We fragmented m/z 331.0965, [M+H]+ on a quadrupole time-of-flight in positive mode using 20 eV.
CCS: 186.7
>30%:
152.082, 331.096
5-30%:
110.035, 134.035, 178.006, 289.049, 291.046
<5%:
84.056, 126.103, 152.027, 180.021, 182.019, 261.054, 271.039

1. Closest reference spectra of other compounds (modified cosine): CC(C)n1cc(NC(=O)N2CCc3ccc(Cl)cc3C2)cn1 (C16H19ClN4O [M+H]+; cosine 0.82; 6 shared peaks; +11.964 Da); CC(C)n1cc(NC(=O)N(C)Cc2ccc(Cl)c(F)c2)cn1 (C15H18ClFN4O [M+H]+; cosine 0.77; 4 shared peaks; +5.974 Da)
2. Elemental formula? C16H15ClN4O2
3. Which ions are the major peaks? 289.049 C13H10ClN4O2+, 178.006 C9H5ClNO+, 152.082 C7H10N3O+, 134.035 C6H4N3O+, 110.035 C4H4N3O+
4. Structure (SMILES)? CCCn1nccc1NC(=O)c1cc(-c2cccc(Cl)c2)no1
